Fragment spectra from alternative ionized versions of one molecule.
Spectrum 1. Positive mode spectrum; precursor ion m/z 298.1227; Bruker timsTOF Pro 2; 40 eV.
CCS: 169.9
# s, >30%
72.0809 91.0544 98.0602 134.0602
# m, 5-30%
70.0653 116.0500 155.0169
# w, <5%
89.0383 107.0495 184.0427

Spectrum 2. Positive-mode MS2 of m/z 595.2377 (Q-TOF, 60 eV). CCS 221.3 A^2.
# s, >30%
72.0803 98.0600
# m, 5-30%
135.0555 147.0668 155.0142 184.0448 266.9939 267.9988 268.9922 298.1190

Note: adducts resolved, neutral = 297.1154 from 298.1227 as [M+H]+; 297.1152 from 595.2377 as [2M+H]+.
{"formula": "C13H19N3O3S", "fragments": "from the [M+H]+ precursor, 155.0169 C7H7O2S+; 134.0602 C8H8NO+; 98.0602 C5H8NO+; 91.0544 C7H7+; 72.0809 C4H10N+", "smiles": "c1cc(CNC(=O)N2CCCC2)cc(S(=O)(=O)NC)c1"}
